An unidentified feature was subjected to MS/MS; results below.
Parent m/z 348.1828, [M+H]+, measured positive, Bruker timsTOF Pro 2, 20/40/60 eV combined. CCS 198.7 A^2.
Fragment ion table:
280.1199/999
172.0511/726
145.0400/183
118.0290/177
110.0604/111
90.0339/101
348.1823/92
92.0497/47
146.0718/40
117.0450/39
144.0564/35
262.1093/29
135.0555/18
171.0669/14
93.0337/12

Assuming [M+H]+, subtracting the adduct gives 348.1828 - 1.0073 = 347.1755 Da for the neutral.
There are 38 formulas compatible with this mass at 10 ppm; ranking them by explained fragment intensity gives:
C20H21N5O +2.6 ppm, 100%
C12H23ClFN9 +1.8 ppm, 81%
C17H22FN5O2 -0.7 ppm, 59%
Chosen: C20H21N5O. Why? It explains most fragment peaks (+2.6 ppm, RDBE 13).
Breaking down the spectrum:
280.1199 C15H14N5O+, loss of C5H8
172.0511 C9H6N3O+, loss of C11H16N2
145.0400 C8H5N2O+, loss of C12H17N3
118.0290 C7H4NO+, loss of C13H18N4
90.0339 C6H4N+, loss of C14H18N4O
Substructures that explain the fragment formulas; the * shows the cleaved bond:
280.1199 *Nc1cccc(NC(=O)c2ccc(-n3cncn3)cc2)c1
172.0511 *C(=O)c1ccc(-n2cncn2)cc1
The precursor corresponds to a C20H21N5O species with structure n1(-c2ccc(C(=O)Nc3cccc(NC4CCCC4)c3)cc2)cncn1.
